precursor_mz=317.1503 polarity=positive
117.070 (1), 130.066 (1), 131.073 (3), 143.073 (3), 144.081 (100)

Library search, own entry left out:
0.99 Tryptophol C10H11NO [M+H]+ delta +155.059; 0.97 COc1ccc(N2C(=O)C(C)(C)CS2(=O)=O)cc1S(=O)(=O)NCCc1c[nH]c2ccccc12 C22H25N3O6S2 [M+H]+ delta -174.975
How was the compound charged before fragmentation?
[M+H]+
Monoisotopic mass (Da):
316.1423
Molecular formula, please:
C17H20N2O4
MS2 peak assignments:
144.081 C10H10N+
Write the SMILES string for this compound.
Cc1cc2ccccc2n1CC(=O)N1CCC(O)(C(=O)O)CC1
Chemical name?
4-hydroxy-1-[2-(2-methyl-1H-indol-1-yl)acetyl]piperidine-4-carboxylic acid
Instrument:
Bruker timsTOF Pro 2
Energy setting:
40 eV
Collision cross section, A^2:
260.0
